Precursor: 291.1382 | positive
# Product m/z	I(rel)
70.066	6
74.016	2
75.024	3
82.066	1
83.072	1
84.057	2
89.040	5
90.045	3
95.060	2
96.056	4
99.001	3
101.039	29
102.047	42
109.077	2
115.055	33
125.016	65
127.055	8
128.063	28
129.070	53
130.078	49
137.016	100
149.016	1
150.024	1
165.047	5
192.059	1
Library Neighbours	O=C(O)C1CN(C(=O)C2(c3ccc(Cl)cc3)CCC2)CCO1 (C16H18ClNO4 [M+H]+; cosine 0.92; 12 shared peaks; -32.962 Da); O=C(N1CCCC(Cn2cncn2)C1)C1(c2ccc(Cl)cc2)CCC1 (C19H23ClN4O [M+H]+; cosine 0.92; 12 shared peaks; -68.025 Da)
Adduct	[M+H]+
Candidate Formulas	C14H24Cl2N2 (-2.5 ppm), C15H19ClN4 (+3.8 ppm), C12H22F4OS (-6.3 ppm); 26 CHNOPSFCl formulas within 10 ppm
Formula	C15H19ClN4
Fragments	137.016 C8H6Cl+; 130.078 C10H10+; 129.070 C10H9+; 128.063 C10H8+; 125.016 C7H6Cl+; 115.055 C9H7+; 102.047 C8H6+; 101.039 C8H5+
Diagnostic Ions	125.016 = chlorobenzyl
Smiles	C1CC(c2ccc(Cl)cc2)CCN1Cc1cnnn1C
Instrument	Bruker timsTOF Pro 2
Collision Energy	60 eV
Ccs	177.8
